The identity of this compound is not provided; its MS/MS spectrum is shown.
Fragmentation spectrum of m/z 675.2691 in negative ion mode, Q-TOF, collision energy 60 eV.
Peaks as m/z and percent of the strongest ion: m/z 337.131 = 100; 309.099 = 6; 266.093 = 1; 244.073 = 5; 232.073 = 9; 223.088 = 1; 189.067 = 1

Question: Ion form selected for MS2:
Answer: [2M-H]-
Question: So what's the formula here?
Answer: C18H18N4O3
Question: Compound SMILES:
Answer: CCn1c(=O)[nH]c2cc(C(=O)NCCc3ccncc3)ccc2c1=O
Question: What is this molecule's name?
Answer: 3-ethyl-2,4-dioxo-N-[2-(pyridin-4-yl)ethyl]-1,2,3,4-tetrahydroquinazoline-7-carboxamide
